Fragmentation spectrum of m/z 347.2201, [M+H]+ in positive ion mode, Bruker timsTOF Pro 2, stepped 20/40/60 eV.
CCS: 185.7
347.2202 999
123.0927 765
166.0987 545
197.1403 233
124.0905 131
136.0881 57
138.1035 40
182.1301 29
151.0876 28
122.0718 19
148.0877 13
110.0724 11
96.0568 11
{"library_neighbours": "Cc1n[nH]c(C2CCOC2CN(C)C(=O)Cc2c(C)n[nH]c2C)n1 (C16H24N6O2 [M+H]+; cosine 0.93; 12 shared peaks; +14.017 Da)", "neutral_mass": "346.2117", "formula": "C17H26N6O2", "fragments": "197.1403 C9H17N4O+, 166.0987 C8H12N3O+, 123.0927 C7H11N2+", "groups": "amide; pyrazole", "smiles": "O=C(Cc1c(C)nn(C)c1C)N(C)CC1OCCC1c1nc(C)n[nH]1"}
